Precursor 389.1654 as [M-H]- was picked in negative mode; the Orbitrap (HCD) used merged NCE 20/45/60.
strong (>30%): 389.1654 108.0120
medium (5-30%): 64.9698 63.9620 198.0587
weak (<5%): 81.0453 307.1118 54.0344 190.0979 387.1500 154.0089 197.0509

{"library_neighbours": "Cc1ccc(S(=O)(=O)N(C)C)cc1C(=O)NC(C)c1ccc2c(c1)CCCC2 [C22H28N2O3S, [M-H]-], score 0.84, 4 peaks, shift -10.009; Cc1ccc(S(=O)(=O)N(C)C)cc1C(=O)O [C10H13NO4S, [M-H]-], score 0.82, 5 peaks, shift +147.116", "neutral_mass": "390.1726", "formula": "C19H26N4O3S", "smiles": "CCNS(=O)(=O)c1ccc(C)c(C(=O)N2CCCCC2c2ccnn2C)c1"}
